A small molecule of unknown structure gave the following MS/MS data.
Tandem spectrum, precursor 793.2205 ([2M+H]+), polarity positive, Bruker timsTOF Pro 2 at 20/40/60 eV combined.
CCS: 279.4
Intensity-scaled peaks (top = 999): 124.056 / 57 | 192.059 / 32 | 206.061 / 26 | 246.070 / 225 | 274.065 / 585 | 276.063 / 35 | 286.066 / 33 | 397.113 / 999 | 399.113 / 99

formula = C20H17FN4O2S
smiles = O=C(Nc1nnc(Cc2ccccc2)s1)C1CC(=O)N(c2ccccc2F)C1
